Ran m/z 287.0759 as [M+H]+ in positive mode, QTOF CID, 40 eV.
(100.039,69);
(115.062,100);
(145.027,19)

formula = C11H9F3N4O2
fragments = 145.027 C7H4F3+; 115.062 C3H7N4O+
smiles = COc1nc(NC(=O)Cc2cc(F)c(F)cc2F)n[nH]1
